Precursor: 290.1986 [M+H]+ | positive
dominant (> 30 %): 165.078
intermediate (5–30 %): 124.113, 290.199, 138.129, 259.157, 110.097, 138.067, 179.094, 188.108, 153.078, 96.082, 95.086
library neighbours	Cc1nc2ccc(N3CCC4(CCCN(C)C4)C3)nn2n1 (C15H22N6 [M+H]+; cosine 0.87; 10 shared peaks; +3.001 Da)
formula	C15H23N5O
fragments	259.157 C14H19N4O+; 179.094 C8H11N4O+; 165.078 C7H9N4O+; 153.078 C6H9N4O+; 138.129 C9H16N+; 138.067 C6H8N3O+; 124.113 C8H14N+; 110.097 C7H12N+
neutral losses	CH5N (methylamine) to 259.157
groups	amide; tertiary amine; piperidine; pyrrolidine
smiles	C1CN(C)CC2(C1)CCN(c1ccc(C(=O)NC)nn1)C2
name	N-methyl-6-{7-methyl-2,7-diazaspiro[4.5]decan-2-yl}pyridazine-3-carboxamide
instrument	Bruker timsTOF Pro 2
collision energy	40 eV
